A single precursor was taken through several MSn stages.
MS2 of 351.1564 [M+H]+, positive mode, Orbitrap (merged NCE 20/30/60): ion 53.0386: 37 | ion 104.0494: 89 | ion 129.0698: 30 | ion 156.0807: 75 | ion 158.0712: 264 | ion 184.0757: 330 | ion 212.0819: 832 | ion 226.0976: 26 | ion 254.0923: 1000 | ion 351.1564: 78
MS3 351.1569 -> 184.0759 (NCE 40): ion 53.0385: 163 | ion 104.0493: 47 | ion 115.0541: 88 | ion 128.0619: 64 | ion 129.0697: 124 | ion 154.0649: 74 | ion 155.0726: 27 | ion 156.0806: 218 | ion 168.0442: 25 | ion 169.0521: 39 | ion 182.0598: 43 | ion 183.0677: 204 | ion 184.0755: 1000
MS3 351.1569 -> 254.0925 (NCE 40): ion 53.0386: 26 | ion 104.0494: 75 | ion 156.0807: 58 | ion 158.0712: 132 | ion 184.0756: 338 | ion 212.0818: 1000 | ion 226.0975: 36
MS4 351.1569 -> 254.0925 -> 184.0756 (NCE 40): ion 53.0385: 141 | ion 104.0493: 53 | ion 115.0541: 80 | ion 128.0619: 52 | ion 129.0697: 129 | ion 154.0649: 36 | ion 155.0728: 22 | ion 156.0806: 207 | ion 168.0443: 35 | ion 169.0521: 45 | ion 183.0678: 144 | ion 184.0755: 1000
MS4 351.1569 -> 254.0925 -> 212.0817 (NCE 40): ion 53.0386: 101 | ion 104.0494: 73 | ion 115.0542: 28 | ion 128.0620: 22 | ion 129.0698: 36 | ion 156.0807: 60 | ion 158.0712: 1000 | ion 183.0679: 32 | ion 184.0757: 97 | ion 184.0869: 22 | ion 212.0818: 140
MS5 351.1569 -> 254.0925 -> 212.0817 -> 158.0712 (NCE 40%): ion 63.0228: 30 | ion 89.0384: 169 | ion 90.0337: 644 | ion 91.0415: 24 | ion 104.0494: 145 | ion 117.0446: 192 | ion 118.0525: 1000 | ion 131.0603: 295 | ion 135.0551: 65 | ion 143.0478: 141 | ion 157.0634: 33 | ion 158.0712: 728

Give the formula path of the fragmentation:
C18H19N6O2+ -(C4H7N3)-> C14H12N3O2+ -(C2H2O)-> C12H10N3O+ -(C3H2O)-> C9H8N3+
1. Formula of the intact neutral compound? C18H18N6O2
2. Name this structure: EiM08-38283
3. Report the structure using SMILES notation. Cc1nc2c3ccccc3[nH]n2c(=O)c1CCC(=O)Nc1cnn(C)c1
